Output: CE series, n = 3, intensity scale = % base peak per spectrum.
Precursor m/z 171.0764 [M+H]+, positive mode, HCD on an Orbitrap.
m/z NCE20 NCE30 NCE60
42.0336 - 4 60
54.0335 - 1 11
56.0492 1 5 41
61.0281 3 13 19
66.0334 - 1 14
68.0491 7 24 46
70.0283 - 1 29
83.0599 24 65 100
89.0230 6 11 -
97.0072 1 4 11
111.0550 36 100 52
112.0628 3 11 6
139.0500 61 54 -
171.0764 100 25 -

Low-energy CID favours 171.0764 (C7H11N2O3+), whereas high-energy CID favours 83.0599 (C4H7N2+).
formula: C7H10N2O3
smiles: COC(C(=O)O)c1cnn(C)c1
